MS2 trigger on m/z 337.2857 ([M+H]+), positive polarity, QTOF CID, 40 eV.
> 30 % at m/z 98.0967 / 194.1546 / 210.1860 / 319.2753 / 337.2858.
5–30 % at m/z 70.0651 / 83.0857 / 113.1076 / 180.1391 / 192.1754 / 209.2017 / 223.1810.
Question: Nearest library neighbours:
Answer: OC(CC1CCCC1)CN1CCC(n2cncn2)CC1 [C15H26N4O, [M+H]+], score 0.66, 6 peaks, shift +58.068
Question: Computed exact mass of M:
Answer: 336.2777
Question: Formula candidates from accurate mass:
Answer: C20H36N2O2 (+2.2 ppm), C15H37ClN6 (+4.8 ppm), C13H33FN8O (+6.8 ppm); 8 CHNOPSFCl formulas within 10 ppm
Question: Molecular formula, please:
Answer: C20H36N2O2
Question: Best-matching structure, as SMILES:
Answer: O=C(CC1CCCC1)NC1CCN(CC(O)C2CCCCC2)CC1
Question: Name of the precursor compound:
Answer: N-[1-(2-cyclohexyl-2-hydroxyethyl)piperidin-4-yl]-2-cyclopentylacetamide
